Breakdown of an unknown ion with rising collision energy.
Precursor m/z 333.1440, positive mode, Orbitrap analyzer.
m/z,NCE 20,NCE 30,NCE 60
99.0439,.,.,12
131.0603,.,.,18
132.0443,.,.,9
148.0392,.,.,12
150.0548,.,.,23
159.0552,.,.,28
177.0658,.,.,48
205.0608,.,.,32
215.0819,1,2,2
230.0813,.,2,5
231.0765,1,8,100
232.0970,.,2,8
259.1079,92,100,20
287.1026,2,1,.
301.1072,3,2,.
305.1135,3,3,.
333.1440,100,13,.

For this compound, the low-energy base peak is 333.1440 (C17H21N2O5+) and the high-energy base peak is 231.0765 (C12H11N2O3+).
1. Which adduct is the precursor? [M+H]+
2. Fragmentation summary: 259.1079 C14H15N2O3+; 231.0765 C12H11N2O3+; 205.0608 C10H9N2O3+; 177.0658 C9H9N2O2+; 159.0552 C9H7N2O+; 131.0603 C8H7N2+; 99.0439 C5H7O2+
3. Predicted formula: C17H20N2O5
4. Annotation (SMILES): CCOC(=O)C(CC)c1cc2n(c(=O)c1C#N)CCC21OCCO1
